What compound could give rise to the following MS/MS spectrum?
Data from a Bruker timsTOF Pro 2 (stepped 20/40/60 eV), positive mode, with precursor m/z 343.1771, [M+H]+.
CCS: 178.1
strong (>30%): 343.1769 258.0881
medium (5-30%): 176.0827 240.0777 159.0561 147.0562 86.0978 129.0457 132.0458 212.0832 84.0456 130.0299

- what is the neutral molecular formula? C18H22N4O3
- Compound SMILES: CC(C)CN1CC(C(=O)NCc2nc3ccccc3c(=O)[nH]2)CC1=O
- What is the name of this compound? 1-(2-methylpropyl)-5-oxo-N-[(4-oxo-3,4-dihydroquinazolin-2-yl)methyl]pyrrolidine-3-carboxamide
